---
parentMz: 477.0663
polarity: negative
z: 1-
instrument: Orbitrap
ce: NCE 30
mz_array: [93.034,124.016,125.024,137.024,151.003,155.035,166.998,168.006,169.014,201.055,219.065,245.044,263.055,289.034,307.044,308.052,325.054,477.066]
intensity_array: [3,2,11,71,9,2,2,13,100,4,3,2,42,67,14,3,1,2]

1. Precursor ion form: [M-H]-
2. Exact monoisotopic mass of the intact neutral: 478.0747
3. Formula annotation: C21H18O13
4. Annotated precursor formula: C21H17O13-
5. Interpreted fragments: 307.044 C14H11O8-; 289.034 C14H9O7-; 263.055 C13H11O6-; 169.014 C7H5O5-; 137.024 C7H5O3-
6. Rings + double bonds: 13
7. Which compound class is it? Benzene and substituted derivatives / Benzoic acids and derivatives
8. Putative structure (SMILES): O=C(O)C1=CC(OC(=O)c2cc(O)c(O)c(O)c2)C(O)C(OC(=O)c2cc(O)c(O)c(O)c2)C1
9. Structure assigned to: 3,5-Di-O-galloylshikimic acid
10. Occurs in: Castanopsis sieboldii, Castanopsis cuspidata
